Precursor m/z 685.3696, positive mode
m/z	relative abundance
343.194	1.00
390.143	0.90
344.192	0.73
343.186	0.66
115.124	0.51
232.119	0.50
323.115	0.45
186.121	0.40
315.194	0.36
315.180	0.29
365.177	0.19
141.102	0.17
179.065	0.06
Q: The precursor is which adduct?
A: [2M+H]+
Q: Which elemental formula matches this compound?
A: C17H22N6O2
Q: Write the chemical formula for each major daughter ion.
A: 343.186 C17H23N6O2+, 232.119 C11H14N5O+, 141.102 C7H13N2O+, 115.124 C6H15N2+
Q: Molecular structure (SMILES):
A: n1(Cc2ccccc2)cc(NC(=O)N2CCNC(=O)C2C(C)C)nn1
Q: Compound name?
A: N-(1-benzyl-1H-1,2,3-triazol-4-yl)-3-oxo-2-(propan-2-yl)piperazine-1-carboxamide
Q: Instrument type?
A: Bruker timsTOF Pro 2
Q: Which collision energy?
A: stepped 20/40/60 eV
Q: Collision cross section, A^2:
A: 250.0
